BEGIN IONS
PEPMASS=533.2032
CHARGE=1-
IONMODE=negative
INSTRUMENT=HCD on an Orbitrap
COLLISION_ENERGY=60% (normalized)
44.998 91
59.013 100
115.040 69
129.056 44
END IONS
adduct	[M+HCOO]-
candidate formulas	C26H32O9 (+0.7 ppm), C21H39Cl2FN2O3S (+1.5 ppm), C17H29ClF4N8O2 (+2.4 ppm), C23H32N6O2S2 (+4.5 ppm); 138 CHNOPSFCl formulas within 5 ppm
formula	C26H32O9
fragments	129.056 C6H9O3-; 115.040 C5H7O3-; 59.013 C2H3O2-; 44.998 CHO2-
class	Prenol lipids / Triterpenoids
np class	Terpenoids / Triterpenoids
smiles	CC1(C)OC(=O)CC(O)C2(C)C1CC(=O)C1(C)C2C(O)CC2(C)C(c3ccoc3)OC(=O)C3OC321
reported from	Clausena excavata
